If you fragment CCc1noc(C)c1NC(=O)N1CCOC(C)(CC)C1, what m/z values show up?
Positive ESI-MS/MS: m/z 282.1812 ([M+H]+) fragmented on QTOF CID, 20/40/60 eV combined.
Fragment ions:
over 30%: 130.1235 [C7H16NO+], 156.1026 [C8H14NO2+], 282.1822 [C14H24N3O3+]
5 to 30%: 87.0811 [C5H11O+], 88.0405 [C3H6NO2+], 100.0404 [C4H6NO2+], 128.1077 [C7H14NO+], 153.0666 [C7H9N2O2+], 214.1194 [C9H16N3O3+]
up to 5%: 70.0292 [C3H4NO+], 82.0660 [C5H8N+], 110.0608 [C6H8NO+], 110.0974 [C7H12N+], 112.1131 [C7H14N+], 127.0883 [C6H11N2O+], 227.1405
CCS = 168.4
